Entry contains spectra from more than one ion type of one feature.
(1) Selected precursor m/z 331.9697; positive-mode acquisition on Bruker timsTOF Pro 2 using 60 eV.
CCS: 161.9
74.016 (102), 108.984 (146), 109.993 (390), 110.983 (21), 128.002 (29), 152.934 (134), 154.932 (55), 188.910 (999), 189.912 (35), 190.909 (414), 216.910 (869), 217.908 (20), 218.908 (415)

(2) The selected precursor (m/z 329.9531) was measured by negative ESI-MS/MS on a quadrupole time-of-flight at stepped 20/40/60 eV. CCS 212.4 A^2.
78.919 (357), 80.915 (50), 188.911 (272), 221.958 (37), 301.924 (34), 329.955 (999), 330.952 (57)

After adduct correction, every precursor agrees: 330.9624 from 331.9697 as [M+H]+, 330.9604 from 329.9531 as [M-H]-.
FORMULA	C12H11BrClNO3
FRAGMENTS	from the [M-H]- precursor, 301.924 C10H6BrClNO3-, 221.958 C9H5BrNO-, 188.911 C6H3BrCl-, 78.919 Br-
SMILES	C1CC(NC(=O)c2cc(Br)ccc2Cl)(C(=O)O)C1
